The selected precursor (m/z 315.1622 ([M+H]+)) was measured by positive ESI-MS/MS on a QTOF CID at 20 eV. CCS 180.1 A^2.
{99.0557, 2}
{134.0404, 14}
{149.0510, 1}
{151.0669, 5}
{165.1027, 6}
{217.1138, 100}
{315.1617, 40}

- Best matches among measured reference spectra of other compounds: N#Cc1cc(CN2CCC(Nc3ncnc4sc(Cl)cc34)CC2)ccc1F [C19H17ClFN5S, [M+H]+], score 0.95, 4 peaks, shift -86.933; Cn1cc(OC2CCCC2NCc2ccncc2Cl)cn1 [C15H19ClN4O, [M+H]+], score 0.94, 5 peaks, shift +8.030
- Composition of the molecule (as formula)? C17H19FN4O
- What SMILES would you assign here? C1CC(NCc2ccc(C#N)cc2F)C(Oc2cnn(C)c2)C1
